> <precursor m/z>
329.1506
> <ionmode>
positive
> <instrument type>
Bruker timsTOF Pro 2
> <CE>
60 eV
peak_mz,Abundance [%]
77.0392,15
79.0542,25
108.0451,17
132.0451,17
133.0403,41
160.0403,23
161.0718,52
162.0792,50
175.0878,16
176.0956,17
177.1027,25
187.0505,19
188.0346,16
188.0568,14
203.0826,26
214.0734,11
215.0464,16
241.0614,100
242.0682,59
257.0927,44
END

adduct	[M+H]+
formula	C18H20N2O4
smiles	C1=CCC(C(=O)Nc2ccc3oc(C(C)C)nc3c2)C(C(=O)O)C1
